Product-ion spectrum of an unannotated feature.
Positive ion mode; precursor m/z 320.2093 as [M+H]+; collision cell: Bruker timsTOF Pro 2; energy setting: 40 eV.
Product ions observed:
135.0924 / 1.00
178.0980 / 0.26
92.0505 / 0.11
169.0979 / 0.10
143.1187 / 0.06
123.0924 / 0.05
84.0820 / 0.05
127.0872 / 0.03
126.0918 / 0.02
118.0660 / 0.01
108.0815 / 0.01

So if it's [M+H]+, the molecule itself is 320.2093 - 1.0073 = 319.2020 Da.
Even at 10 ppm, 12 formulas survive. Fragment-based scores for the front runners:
C13H26FN5O3 +0.2 ppm, 85%
C16H25N5O2 +3.8 ppm, 100%
C11H23F2N9 -7.6 ppm, 90%
The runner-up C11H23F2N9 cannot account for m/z 169.0979, which C16H25N5O2 explains as C8H13N2O2+.
With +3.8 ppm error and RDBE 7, C16H25N5O2 fits the fragments better than the alternatives.
Interpreting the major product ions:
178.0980 C9H12N3O+, loss of C7H14N2O
169.0979 C8H13N2O2+, loss of C8H13N3
143.1187 C7H15N2O+, loss of C9H11N3O
135.0924 C8H11N2+, loss of C8H15N3O2
123.0924 C7H11N2+, loss of C9H15N3O2
92.0505 C6H6N+, loss of C10H20N4O2
84.0820 C5H10N+, loss of C11H16N4O2; tetrahydropyridinium (piperidine type)
Cleavage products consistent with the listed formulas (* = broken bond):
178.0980 *C(=O)NCc1cccnc1N(C)C
169.0979 *C(=O)N1CCCC(NC(C)=O)C1
143.1187 *N1CCCC(NC(C)=O)C1
135.0924 *Cc1cccnc1N(C)C
Identified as N-{[2-(dimethylamino)pyridin-3-yl]methyl}-3-acetamidopiperidine-1-carboxamide (C16H25N5O2); SMILES: CC(=O)NC1CCCN(C(=O)NCc2cccnc2N(C)C)C1
